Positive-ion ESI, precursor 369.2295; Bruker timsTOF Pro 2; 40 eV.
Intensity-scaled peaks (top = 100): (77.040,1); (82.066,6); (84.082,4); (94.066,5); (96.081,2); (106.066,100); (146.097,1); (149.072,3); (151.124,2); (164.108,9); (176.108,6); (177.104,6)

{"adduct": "[M+H]+", "neutral_mass": "368.2212", "fragments": "177.104 C10H13N2O+; 176.108 C11H14NO+; 164.108 C10H14NO+; 149.072 C8H9N2O+; 106.066 C7H8N+; 94.066 C6H8N+; 84.082 C5H10N+; 82.066 C5H8N+", "formula": "C21H28N4O2", "rdbe": "10", "groups": "amide, urea, benzene ring, piperidine", "smiles": "CC(C)C(=O)Nc1ccc(CNC(=O)N2CCC(n3cccc3)CC2)cc1"}
